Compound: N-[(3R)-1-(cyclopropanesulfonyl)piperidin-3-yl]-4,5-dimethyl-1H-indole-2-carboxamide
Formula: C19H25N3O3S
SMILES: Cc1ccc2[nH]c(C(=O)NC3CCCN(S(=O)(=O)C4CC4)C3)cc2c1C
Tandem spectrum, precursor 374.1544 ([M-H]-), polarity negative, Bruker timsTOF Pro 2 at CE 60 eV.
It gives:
tall: 79.982 [H2NO2S-], 120.013 [C3H6NO2S-], 144.082 [C10H10N-]. medium: 105.002 [C3H5O2S-], 129.059 [C9H7N-], 142.067 [C10H8N-], 143.074 [C10H9N-], 169.077 [C11H9N2-]. short: 63.964 [O2S-], 78.974 [HNO2S-].
Collision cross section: 190.3
